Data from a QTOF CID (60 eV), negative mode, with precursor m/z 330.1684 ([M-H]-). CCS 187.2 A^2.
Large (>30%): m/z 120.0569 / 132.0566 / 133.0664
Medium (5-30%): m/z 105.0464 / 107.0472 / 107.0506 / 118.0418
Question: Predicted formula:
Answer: C15H21N7O2
Question: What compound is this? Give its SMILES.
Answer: CCn1cnnc1CNC(=O)Nc1ccc(N2CCOCC2)nc1
